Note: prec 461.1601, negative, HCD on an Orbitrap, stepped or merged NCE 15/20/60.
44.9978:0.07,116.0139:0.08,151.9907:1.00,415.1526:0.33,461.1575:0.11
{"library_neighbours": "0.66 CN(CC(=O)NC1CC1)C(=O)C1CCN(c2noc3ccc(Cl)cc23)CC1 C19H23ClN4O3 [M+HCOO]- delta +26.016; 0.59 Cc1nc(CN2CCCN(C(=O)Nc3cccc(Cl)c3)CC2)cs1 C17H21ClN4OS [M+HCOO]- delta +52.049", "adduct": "[M+HCOO]-", "neutral_mass": "416.1615", "candidate_formulas": "C21H25ClN4O3 (+0.9 ppm), C20H25N4O4P (+1.3 ppm), C15H26F2N2O9 (+3.0 ppm), C23H25FO6 (-3.9 ppm); 80 CHNOPSFCl formulas within 5 ppm", "formula": "C21H25ClN4O3", "precursor_ion": "C22H26ClN4O5-", "fragments": "415.1526 C21H24ClN4O3-, 151.9907 C7H3ClNO-, 116.0139 C7H2NO-", "class": "Phenol ethers", "smiles": "CC1(C)C(NC(=O)c2cnn(CCO)c2)C(C)(C)C1Oc1ccc(C#N)c(Cl)c1", "name": "Androgen receptor antagonist 1"}
